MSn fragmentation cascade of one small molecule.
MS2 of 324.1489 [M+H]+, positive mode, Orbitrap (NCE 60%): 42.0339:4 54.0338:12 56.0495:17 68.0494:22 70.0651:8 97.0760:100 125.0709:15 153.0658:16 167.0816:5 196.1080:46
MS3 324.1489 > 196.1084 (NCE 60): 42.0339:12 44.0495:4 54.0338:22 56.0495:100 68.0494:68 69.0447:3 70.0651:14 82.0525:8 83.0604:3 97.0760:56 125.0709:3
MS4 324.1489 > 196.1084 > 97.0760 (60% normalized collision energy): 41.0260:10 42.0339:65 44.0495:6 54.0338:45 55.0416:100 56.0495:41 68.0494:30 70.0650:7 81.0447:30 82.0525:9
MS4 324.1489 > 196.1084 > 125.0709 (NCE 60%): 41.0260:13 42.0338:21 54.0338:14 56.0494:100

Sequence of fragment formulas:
C14H22N5O2S+ -(C5H8N2S)-> C9H14N3O2+ -(C4H5NO2)-> C5H9N2+
C14H22N5O2S+ -(C5H8N2S)-> C9H14N3O2+ -(C3H5NO)-> C6H9N2O+
Formula: C14H21N5O2S
Smiles: N1(Cc2nc(C(C)C)ns2)CCN2C(=O)N(CC)C(=O)C2C1
